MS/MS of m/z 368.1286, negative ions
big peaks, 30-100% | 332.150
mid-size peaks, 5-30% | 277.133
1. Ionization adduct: [M+Cl]-
2. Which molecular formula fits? C19H19N5O
3. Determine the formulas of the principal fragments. 332.150 C19H18N5O-
4. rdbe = 13
5. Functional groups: methoxy, benzene ring, pyrimidine
6. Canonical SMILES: COCCCNc1nc2c(-c3ccccc3)nnn2c2ccccc12
7. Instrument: Orbitrap ID-X, MSn scans merged into one pseudo-MS2
8. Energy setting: merged NCE 15/20/40/60
